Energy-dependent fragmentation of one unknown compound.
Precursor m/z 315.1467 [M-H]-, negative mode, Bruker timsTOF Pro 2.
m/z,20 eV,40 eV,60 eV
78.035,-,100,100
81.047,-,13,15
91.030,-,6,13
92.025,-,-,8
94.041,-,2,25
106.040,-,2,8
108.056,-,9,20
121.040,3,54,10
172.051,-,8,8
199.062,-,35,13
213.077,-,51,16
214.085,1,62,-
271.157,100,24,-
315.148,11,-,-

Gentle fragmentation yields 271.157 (C15H19N4O-) as the main ion, while stronger fragmentation makes 78.035 (C5H4N-) the main ion.
Candidate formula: C16H20N4O3. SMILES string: Cn1cc(C(NC(=O)c2cccc(C(=O)O)n2)C(C)(C)C)cn1.
